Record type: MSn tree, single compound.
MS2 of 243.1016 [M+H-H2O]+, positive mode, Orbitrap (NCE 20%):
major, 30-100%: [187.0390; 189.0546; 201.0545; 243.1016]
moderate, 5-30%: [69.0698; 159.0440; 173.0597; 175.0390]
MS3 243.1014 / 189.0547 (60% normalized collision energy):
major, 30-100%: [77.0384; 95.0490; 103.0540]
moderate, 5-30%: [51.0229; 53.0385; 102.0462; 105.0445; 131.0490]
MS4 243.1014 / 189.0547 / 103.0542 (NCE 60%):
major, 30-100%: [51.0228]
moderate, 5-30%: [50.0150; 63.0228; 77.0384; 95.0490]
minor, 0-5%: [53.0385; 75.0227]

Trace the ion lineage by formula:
C15H15O3+, minus C4H6 gives C11H9O3+, minus C3H2O3 gives C8H7+
{"formula": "C15H16O4", "np_class": "Shikimates and Phenylpropanoids; Coumarins; Simple coumarins", "name": "Micromarin F", "smiles": "COc1ccc2ccc(=O)oc2c1CC=C(C)CO", "reported_from": "Micromelum minutum"}
